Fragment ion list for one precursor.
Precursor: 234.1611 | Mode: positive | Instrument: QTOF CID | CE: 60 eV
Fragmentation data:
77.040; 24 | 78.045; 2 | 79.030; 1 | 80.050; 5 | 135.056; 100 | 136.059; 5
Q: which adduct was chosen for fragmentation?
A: [M+H-H2O]+
Q: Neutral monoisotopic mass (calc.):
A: 251.1634
Q: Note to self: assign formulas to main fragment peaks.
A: 135.056 C7H7N2O+; 80.050 C5H6N+
Q: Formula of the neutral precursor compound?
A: C13H21N3O2
Q: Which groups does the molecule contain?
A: amide; alcohol; pyrazole
Q: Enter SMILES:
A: CC(C)C(C)(O)CNC(=O)c1n[nH]c2c1CCC2
